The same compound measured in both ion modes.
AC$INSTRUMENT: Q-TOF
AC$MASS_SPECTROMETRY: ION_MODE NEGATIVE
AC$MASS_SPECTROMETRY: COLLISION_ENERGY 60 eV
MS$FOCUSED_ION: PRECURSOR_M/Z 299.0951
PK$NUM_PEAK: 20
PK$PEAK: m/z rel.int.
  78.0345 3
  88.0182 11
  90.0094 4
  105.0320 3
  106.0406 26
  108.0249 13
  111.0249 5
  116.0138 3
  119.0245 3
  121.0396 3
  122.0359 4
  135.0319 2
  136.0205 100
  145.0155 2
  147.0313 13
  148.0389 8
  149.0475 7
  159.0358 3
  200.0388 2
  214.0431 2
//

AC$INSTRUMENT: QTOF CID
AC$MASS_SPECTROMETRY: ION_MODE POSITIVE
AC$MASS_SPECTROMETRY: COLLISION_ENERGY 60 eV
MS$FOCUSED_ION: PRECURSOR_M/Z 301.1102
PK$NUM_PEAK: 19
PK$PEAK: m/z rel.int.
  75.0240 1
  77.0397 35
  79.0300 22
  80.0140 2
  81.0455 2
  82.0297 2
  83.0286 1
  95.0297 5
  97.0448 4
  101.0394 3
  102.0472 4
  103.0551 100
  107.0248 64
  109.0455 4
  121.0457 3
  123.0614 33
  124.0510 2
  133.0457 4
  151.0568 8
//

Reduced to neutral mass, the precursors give 300.1024 from 299.0951 as [M-H]-; 300.1029 from 301.1102 as [M+H]+.
Molecular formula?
C15H13FN4O2
Exercise: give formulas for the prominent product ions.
from the [M+H]+ precursor, 151.0568 C9H8FO+; 133.0457 C9H6F+; 123.0614 C8H8F+; 97.0448 C6H6F+; 95.0297 C6H4F+
Proposed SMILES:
Cc1noc2ncnc(NC3CCOc4ccc(F)cc43)c12
